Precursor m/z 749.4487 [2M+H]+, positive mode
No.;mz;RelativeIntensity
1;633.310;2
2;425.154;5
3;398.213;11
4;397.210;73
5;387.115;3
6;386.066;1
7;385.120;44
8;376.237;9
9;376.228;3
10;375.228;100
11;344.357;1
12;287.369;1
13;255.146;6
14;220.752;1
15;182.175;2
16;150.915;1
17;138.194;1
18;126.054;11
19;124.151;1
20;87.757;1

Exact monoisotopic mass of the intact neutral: 374.2206
From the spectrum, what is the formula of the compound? C21H30N2O4
Assign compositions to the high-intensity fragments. 375.228 C21H31N2O4+
Degree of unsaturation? 8
Enter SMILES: CC(Cc1ccc(NC(=O)C2CCCN(C(=O)C(C)(C)C)C2)cc1)C(=O)O
Instrument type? Bruker timsTOF Pro 2
Which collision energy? 40 eV
Collision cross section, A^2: 265.5
